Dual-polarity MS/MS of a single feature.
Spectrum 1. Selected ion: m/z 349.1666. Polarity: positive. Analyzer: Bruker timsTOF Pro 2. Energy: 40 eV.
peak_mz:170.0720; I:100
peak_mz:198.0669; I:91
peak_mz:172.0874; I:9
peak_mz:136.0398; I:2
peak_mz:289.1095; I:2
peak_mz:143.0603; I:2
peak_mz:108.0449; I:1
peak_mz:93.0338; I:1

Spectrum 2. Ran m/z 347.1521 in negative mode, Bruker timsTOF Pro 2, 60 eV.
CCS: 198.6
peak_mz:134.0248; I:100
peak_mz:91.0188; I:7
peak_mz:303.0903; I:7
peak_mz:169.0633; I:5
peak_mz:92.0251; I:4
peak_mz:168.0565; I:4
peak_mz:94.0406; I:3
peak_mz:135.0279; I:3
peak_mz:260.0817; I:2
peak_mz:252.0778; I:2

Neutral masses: 348.1593 from 349.1666 as [M+H]+, 348.1594 from 347.1521 as [M-H]-.
Elemental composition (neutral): C20H20N4O2
Peak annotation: from the [M-H]- precursor, 303.0903 C17H11N4O2-, 168.0565 C10H6N3-, 134.0248 C7H4NO2-, 92.0251 C4H2N3-, 91.0188 C6H3O-
What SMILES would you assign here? CC(C)Oc1cccc(NC(=O)c2cccc(Nc3ncccn3)c2)c1
